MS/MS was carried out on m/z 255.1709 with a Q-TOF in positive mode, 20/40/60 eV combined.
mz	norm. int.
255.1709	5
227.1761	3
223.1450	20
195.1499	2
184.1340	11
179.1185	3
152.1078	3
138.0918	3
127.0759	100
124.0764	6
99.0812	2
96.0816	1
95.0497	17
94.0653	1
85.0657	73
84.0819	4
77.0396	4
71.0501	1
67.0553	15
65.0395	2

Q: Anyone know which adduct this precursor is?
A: [M+H]+
Q: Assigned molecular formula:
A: C13H22N2O3
Q: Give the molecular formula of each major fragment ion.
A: 223.1450 C12H19N2O2+, 127.0759 C7H11O2+, 95.0497 C6H7O+, 85.0657 C5H9O+, 67.0553 C5H7+
Q: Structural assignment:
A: COCCC1(C(=O)N2CCCNC(=O)C2C)CC1
